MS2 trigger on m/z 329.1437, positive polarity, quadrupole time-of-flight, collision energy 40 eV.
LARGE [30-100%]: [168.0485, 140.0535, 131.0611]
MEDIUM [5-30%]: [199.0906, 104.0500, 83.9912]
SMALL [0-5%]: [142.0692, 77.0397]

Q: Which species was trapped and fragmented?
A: [M+H]+
Q: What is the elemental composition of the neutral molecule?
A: C17H20N4OS
Q: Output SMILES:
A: CN(Cc1nc2ccccc2[nH]1)C(=O)c1cnc(C(C)(C)C)s1
